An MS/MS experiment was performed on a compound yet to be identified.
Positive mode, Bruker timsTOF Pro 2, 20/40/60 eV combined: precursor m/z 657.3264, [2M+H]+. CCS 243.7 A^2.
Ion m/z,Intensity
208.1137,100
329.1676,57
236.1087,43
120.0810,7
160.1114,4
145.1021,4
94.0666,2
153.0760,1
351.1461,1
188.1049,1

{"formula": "C19H21FN2O2", "smiles": "CC(C)(F)C(=O)NC(Cc1ccccc1)C(=O)Nc1ccccc1"}
